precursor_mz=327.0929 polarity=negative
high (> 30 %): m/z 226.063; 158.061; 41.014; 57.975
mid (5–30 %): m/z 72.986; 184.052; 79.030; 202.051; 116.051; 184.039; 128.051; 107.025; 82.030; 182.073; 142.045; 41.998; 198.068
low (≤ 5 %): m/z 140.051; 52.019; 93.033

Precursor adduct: [M-H]-. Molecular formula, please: C16H16N4O2S. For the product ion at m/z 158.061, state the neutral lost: C6H7N3OS. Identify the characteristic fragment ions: 41.998 = cyanate. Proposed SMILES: c1(-c2ccccc2)noc(C)c1C(=O)Nc1nnc(C(C)C)s1. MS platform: Orbitrap ID-X. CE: NCE 60%.
